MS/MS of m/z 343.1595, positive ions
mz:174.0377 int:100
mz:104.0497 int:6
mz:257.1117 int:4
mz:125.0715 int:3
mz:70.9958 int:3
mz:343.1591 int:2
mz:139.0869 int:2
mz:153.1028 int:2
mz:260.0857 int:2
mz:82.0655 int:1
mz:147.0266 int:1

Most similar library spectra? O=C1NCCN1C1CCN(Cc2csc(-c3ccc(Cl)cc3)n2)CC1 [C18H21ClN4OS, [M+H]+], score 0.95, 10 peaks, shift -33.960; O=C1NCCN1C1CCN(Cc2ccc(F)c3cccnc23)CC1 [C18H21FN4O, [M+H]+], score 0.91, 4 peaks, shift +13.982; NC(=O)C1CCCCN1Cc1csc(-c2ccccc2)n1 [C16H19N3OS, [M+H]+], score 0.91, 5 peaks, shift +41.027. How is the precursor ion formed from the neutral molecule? [M+H]+. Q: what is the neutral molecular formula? C18H22N4OS. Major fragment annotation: 257.1117 C15H17N2S+; 174.0377 C10H8NS+; 104.0497 C7H6N+. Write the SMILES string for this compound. O=C1NCCN1C1CCN(Cc2csc(-c3ccccc3)n2)CC1. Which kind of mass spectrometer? Bruker timsTOF Pro 2. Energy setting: 40 eV. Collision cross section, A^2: 181.1.
